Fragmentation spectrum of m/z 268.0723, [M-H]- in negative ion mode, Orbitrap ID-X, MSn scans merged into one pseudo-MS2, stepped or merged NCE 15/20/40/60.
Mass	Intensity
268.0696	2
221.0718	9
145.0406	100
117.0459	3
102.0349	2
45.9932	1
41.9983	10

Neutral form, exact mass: 269.0800. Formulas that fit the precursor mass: C14H11N3O3 (-1.7 ppm), C8H12N7O2P (+2.1 ppm), C6H13ClFN7O2 (-2.8 ppm), C7H17ClN5O2P (-4.7 ppm), C14H14ClF2N (+4.8 ppm); 11 CHNOPSFCl formulas within 5 ppm. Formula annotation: C14H11N3O3. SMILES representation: O=C1NC(c2ccc([N+](=O)[O-])cc2)Nc2ccccc21.
